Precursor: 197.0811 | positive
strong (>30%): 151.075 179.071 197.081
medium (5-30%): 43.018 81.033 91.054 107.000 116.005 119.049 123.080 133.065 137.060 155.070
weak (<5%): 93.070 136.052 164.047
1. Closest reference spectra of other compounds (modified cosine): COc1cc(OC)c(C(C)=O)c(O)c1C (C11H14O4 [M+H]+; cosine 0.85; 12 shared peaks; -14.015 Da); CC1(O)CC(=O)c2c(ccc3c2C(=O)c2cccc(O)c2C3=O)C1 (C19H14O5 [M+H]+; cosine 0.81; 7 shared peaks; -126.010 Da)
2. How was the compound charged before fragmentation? [M+H]+
3. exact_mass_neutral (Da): 196.0736
4. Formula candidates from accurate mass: C10H12O4 (+1.3 ppm), C8H14F2OS (+2.5 ppm), C7H13FO5 (-4.5 ppm)
5. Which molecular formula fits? C10H12O4
6. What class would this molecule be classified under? Organic oxygen compounds > Organooxygen compounds > Carbonyl compounds
7. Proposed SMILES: c1(C(C)=O)c(O)cc(OC)cc1OC
8. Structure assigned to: Xanthoxylin
9. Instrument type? Orbitrap ID-X
10. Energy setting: NCE 30
